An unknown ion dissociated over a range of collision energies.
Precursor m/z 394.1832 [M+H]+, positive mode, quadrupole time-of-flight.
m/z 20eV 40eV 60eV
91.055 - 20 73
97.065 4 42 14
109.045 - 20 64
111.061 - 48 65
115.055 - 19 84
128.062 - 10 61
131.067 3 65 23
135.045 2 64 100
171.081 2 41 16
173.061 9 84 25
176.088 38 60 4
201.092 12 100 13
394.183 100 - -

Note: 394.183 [C21H26F2NO4+] is the top peak at low CE, replaced by 135.045 [C8H7O2+] once the energy is high.
1. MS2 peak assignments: 176.088 C8H12F2NO+, 135.045 C8H7O2+, 131.067 C7H9F2+, 128.062 C10H8+, 109.045 C7H6F+, 97.065 C6H9O+, 91.055 C7H7+
2. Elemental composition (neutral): C21H25F2NO4
3. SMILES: O=C(NCC1(c2ccc3c(c2)OCO3)CCOCC1)C1CCCC2C1C2(F)F
4. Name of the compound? N-{[4-(1,3-dioxaindan-5-yl)oxan-4-yl]methyl}-7,7-difluorobicyclo[4.1.0]heptane-2-carboxamide
